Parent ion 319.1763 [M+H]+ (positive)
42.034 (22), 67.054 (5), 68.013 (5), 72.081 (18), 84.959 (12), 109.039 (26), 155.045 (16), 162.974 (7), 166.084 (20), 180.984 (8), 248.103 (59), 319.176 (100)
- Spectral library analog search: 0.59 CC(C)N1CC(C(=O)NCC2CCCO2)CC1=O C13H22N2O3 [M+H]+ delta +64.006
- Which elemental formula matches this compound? C16H22N4O3
- Label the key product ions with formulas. 248.103 C12H14N3O3+, 109.039 C5H5N2O+, 42.034 C2H4N+
- Putative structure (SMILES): COc1cc(C(=O)N2CCCC(C(=O)N3CCCC3)C2)ncn1
- Instrument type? Orbitrap ID-X
- Collision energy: stepped or merged NCE 20/30/60
